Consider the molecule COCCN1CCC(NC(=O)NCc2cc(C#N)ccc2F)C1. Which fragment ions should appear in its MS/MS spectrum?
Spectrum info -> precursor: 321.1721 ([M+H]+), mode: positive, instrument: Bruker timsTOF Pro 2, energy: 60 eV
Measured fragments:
134.041:100 96.081:78 139.087:47 70.065:36 128.108:32 107.029:31 94.065:16 111.056:15
CCS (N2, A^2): 174.4
